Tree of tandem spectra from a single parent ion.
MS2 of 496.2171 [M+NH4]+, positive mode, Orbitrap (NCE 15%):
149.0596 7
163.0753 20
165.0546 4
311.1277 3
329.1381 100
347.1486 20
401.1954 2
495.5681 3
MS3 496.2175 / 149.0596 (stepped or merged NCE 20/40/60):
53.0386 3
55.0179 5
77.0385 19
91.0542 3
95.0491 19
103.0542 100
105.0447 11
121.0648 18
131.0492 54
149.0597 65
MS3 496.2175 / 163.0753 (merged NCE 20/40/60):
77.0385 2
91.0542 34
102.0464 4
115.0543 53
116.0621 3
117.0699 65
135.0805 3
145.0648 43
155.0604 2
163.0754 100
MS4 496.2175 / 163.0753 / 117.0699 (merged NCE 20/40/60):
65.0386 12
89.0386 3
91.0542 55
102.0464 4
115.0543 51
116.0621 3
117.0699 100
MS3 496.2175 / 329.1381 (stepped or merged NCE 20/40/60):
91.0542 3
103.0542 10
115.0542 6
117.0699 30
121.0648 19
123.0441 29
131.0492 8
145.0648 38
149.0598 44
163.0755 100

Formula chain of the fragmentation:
C24H34NO10+, minus C15H25NO8 gives C9H9O2+
C24H34NO10+, minus C14H23NO8 gives C10H11O2+, minus CH2O2 gives C9H9+
C24H34NO10+, minus C5H13NO5 gives C19H21O5+
{"formula": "C24H30O10", "class": "Diarylheptanoids / Linear diarylheptanoids", "np_class": "Shikimates and Phenylpropanoids / Diarylheptanoids / Linear diarylheptanoids", "name": "Oregonin", "smiles": "O=C(CCc1ccc(O)c(O)c1)CC(CCc1ccc(O)c(O)c1)OC1OCC(O)C(O)C1O", "main_family": "Betulaceae"}
